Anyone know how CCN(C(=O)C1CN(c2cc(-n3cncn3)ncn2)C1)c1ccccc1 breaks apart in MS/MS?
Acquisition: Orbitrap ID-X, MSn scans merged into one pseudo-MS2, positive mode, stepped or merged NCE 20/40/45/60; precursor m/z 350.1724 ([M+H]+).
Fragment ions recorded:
m/z 350.172 (100)
m/z 188.107 (59)
m/z 160.112 (58)
m/z 176.107 (45)
m/z 175.073 (43)
m/z 134.096 (37)
m/z 148.062 (36)
m/z 160.076 (29)
